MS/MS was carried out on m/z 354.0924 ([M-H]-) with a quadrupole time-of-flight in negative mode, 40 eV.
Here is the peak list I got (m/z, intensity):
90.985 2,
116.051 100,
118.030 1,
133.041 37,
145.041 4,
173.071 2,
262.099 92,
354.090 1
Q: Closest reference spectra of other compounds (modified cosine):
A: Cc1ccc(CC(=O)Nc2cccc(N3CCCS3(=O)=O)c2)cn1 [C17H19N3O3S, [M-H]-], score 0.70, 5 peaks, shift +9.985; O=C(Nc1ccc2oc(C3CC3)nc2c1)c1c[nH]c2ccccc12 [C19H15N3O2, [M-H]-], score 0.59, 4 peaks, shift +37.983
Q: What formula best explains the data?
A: C18H17N3O3S
Q: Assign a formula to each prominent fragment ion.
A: 262.099 C16H12N3O-, 133.041 C7H5N2O-, 116.051 C8H6N-
Q: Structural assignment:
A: Cc1cc(C#N)ccc1C(=O)Nc1cccc(N2CCCS2(=O)=O)c1
